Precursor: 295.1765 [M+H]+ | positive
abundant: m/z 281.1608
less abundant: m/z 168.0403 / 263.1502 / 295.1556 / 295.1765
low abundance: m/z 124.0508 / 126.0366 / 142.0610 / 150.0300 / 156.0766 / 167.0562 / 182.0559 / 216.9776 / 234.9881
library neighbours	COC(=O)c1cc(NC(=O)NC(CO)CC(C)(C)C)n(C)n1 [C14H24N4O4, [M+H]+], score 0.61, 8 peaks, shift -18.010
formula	C14H22N4O3
precursor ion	C14H23N4O3+
smiles	COC(=O)c1cc(NC(=O)NCC2(C(C)C)CC2)n(C)n1
instrument	Orbitrap ID-X
collision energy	NCE 20
